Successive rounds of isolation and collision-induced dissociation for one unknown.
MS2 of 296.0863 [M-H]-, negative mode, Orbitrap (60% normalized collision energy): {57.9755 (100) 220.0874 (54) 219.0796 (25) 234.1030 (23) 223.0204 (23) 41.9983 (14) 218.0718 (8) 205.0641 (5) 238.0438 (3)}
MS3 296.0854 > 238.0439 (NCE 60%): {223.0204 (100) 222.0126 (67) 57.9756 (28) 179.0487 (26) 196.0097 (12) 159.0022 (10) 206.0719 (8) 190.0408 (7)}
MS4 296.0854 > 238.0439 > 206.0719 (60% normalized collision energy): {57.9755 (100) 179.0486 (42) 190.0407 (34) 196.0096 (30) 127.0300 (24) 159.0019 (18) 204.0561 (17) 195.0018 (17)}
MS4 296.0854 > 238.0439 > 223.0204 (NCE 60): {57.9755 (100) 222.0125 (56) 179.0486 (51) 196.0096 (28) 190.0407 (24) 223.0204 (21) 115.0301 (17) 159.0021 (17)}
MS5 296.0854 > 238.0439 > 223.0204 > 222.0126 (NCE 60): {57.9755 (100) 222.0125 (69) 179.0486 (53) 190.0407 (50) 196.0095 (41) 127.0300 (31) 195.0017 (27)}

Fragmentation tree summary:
C16H14N3OS- -(C3H6O)-> C13H8N3S- -(S)-> C13H8N3-
C16H14N3OS- -(C3H6O)-> C13H8N3S- -(CH3)-> C12H5N3S- -(H)-> C12H4N3S-
1. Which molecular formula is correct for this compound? C16H15N3OS
2. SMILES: Cn1c(C#N)ccc1-c1ccc2c(c1)C(C)(C)OC(=S)N2
3. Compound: Tanaproget
